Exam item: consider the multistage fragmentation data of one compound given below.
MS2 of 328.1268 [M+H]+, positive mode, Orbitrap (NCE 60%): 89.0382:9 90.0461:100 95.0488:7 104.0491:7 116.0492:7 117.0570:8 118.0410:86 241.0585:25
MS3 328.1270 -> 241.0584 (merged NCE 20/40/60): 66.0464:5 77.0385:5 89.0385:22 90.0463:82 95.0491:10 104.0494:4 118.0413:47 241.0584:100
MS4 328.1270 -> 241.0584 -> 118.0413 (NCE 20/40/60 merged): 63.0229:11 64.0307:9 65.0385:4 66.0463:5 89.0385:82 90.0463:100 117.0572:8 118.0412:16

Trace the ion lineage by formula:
C15H17F3N3O2+ -(C4H9NO)-> C11H8F3N2O+
Q: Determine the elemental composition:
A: C15H16F3N3O2
Q: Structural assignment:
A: FC(F)(F)Cc1noc(-c2cccc(CNC3CCOC3)c2)n1
